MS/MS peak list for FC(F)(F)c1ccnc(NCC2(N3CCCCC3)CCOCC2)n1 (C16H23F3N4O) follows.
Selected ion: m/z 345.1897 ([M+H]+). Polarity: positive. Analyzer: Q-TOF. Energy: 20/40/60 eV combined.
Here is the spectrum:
86.0975 (47)(C5H12N+)  97.0658 (20)(C6H9O+)  144.0395 (10)  164.0437 (30)(C5H5F3N3+)  176.0439 (11)(C6H5F3N3+)  242.0910 (6)(C11H11F3N3+)  260.1013 (52)(C11H13F3N3O+)  345.1902 (100)(C16H24F3N4O+)
